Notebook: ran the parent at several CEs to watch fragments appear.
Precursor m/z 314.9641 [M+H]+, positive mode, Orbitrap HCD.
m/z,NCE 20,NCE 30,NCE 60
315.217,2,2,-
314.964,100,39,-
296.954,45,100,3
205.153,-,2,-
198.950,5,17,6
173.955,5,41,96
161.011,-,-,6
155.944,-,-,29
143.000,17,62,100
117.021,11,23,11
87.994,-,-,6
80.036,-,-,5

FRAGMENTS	296.954 C10H7BrClN4+; 198.950 C6H4BrN2O+; 117.021 C4H6ClN2+
FORMULA	C10H8BrClN4O
SMILES	Cn1ncc(Cl)c1C(=O)Nc1ccc(Br)cn1
